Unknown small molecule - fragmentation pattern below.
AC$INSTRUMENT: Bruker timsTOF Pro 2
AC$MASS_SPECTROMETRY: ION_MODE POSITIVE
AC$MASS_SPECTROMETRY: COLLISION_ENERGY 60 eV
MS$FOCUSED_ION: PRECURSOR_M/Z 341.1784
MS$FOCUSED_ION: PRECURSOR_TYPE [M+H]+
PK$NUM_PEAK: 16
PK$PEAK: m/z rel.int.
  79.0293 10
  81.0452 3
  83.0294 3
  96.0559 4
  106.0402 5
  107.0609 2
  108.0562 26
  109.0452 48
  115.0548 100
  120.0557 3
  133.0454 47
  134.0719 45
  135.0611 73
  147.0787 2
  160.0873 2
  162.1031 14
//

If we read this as [M+H]+, the neutral should be 341.1784 - 1.0073 = 340.1711 Da.
Of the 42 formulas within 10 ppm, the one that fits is C19H21FN4O (+3.5 ppm, RDBE 11).
Sub-formulas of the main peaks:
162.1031 C9H12N3+, loss of C10H10FNO
135.0611 C9H8F+, loss of C10H14N4O
133.0454 C9H6F+, loss of C10H16N4O
115.0548 C9H7+, loss of C10H15FN4O
109.0452 C7H6F+, loss of C12H16N4O; fluorobenzyl
108.0562 C5H6N3+, loss of C14H16FNO
106.0402 C5H4N3+, loss of C14H18FNO
96.0559 C4H6N3+, loss of C15H16FNO
79.0293 C4H3N2+, loss of C15H19FN2O
The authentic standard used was 1-(4-fluorophenyl)-N-[1-(pyrimidin-2-yl)piperidin-3-yl]cyclopropane-1-carboxamide, C19H21FN4O, SMILES c1cc(C2(C(=O)NC3CCCN(c4ncccn4)C3)CC2)ccc1F.
